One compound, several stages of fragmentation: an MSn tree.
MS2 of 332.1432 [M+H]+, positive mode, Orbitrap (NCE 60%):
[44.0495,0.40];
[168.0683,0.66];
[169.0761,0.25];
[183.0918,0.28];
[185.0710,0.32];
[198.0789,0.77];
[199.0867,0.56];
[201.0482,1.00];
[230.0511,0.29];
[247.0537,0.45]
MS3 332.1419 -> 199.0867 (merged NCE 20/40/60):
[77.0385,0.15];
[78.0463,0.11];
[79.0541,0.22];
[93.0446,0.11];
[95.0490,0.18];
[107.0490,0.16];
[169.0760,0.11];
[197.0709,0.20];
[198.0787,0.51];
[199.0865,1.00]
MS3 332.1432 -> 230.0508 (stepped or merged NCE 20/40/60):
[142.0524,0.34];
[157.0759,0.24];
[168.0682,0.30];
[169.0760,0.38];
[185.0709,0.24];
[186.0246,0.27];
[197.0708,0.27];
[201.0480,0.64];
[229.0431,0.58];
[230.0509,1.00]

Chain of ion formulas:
C17H22N3O2S+ -(C5H12NO)-> C12H10N2OS+
Based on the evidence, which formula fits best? C17H21N3O2S
Suggested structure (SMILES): CCCCN1CN(c2ccc(C)cc2)c2ncccc2S1(=O)=O
Record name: 2-BUTYL-4-(4-METHYLPHENYL)-3,4-DIHYDRO-2H-PYRIDO[2,3-E][1,2,4]THIADIAZINE 1,1-DIOXIDE
